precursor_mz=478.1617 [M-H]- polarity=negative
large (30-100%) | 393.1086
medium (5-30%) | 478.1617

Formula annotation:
C23H25ClF3N5O
What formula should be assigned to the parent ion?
C23H24ClF3N5O-
What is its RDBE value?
12
What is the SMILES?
CC(C)NC(=O)N1CCC(N=C2Nc3cc(F)ccc3N(CC(F)F)c3ccc(Cl)cc32)C1
What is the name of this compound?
NVS-PAK1-1
Instrument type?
Orbitrap ID-X
Collision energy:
NCE 20
